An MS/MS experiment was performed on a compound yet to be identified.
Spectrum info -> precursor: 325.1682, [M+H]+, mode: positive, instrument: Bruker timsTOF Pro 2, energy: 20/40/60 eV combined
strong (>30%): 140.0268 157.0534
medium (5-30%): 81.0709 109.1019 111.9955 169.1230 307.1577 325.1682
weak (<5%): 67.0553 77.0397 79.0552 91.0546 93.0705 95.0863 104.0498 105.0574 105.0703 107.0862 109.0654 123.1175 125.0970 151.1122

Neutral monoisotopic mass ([M+H]+): 325.1682 - 1.0073 = 324.1609 Da
34 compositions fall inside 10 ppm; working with C17H25ClN2O2 (+1.4 ppm; RDBE 6).
Formulas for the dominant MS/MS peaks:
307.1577 C17H24ClN2O+, loss of water (H2O)
169.1230 C10H17O2+, loss of C7H9ClN2
157.0534 C7H10ClN2+, loss of C10H16O2
140.0268 C7H7ClN+, loss of C10H19NO2
111.9955 C5H3ClN+, loss of C12H23NO2
109.1019 C8H13+, loss of C9H13ClN2O2
81.0709 C6H9+, loss of C11H17ClN2O2
Fragments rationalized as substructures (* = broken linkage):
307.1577 *CCC(CC(=O)NC(C)c1ccc(Cl)cn1)CC(*)C(C)C
169.1230 *C(=O)CC1CCOC(C(C)C)C1
157.0534 *NC(C)c1ccc(Cl)cn1
140.0268 *C(C)c1ccc(Cl)cn1
Identification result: N-[(1S)-1-(5-chloropyridin-2-yl)ethyl]-2-[2-(propan-2-yl)oxan-4-yl]acetamide (C17H25ClN2O2) with SMILES CC(NC(=O)CC1CCOC(C(C)C)C1)c1ccc(Cl)cn1.
